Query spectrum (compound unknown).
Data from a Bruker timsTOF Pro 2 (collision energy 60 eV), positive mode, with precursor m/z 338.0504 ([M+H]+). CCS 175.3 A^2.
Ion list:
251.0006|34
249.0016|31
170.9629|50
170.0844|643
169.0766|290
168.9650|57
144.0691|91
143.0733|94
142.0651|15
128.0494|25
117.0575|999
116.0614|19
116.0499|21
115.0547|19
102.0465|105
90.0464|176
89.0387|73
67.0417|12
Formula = C14H16BrN3O2
Smiles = c1(Br)ccc(-c2c[nH]c(C(C)NC(=O)COC)n2)cc1
Name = N-{1-[4-(4-bromophenyl)-1H-imidazol-2-yl]ethyl}-2-methoxyacetamide
